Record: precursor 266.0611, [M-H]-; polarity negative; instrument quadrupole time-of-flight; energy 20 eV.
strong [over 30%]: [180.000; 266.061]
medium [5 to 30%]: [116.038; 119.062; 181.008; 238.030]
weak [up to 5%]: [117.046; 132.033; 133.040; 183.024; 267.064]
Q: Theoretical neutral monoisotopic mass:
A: 267.0678
Q: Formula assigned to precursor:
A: C11H12N3O3S-
Q: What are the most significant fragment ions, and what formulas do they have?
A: 238.030 C9H8N3O3S-; 180.000 C7H4N2O2S-; 116.038 C7H4N2-
Q: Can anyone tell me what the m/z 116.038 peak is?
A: C7H4N2-
Q: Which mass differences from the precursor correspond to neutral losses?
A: C2H4 (ethylene) to 238.030
Q: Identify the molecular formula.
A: C11H13N3O3S
Q: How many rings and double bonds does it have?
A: 7
Q: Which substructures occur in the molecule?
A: alcohol; nitrile; sulfonamide; pyridine; pyrrolidine
Q: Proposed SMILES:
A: Cc1ncc(S(=O)(=O)N2CCC(O)C2)cc1C#N
